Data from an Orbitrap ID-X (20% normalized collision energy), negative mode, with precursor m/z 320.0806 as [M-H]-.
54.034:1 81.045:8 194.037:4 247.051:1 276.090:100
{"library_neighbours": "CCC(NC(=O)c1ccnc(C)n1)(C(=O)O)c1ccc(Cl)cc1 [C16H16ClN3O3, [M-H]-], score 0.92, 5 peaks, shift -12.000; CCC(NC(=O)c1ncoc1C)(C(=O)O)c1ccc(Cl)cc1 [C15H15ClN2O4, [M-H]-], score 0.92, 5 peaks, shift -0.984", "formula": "C15H16ClN3O3", "fragments": "276.090 C14H15ClN3O-; 194.037 C10H9ClNO-; 81.045 C4H5N2-", "neutral_losses": "CO2 (carbon dioxide) to 276.090", "rdbe": "9", "groups": "carboxylic acid, amide, benzene ring, pyrazole, aryl chloride", "smiles": "CCC(NC(=O)c1cc(C)[nH]n1)(C(=O)O)c1ccc(Cl)cc1"}
